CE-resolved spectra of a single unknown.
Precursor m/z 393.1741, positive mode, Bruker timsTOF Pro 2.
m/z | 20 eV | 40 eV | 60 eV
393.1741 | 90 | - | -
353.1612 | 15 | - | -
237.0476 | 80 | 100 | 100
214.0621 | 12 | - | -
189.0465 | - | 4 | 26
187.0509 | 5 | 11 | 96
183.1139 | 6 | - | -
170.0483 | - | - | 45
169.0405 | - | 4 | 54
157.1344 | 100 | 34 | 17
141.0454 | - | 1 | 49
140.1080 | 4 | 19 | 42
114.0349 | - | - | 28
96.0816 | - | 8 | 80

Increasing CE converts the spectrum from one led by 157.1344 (C8H17N2O+) to one led by 237.0476 (C11H7F2N2O2+).
adduct	[M+H]+
fragments	353.1612 C19H21N4O3+; 237.0476 C11H7F2N2O2+; 157.1344 C8H17N2O+; 140.1080 C8H14NO+; 96.0816 C6H10N+
formula	C19H22F2N4O3
smiles	NC(=O)CCC1CCCN(C(=O)c2c[nH]nc2-c2cccc(OC(F)F)c2)C1
